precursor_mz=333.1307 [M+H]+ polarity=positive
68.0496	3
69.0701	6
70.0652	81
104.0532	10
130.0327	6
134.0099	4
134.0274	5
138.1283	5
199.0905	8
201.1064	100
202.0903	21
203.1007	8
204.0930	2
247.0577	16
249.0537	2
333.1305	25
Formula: C14H24N2O3S2
Fragments: 247.0577 C9H15N2O2S2+; 202.0903 C9H16NO2S+; 201.1064 C9H17N2OS+; 199.0905 C9H15N2OS+; 130.0327 C5H8NOS+; 104.0532 C4H10NS+; 70.0652 C4H8N+; 69.0701 C5H9+
Diagnostic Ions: 70.0652 = pyrrolinium (proline/pyrrolidine immonium)
Smiles: O=C(C1CCCN1S(=O)(=O)C1CCCC1)N1CCSCC1
Instrument: Bruker timsTOF Pro 2
Collision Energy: 20/40/60 eV combined
Ccs: 173.6
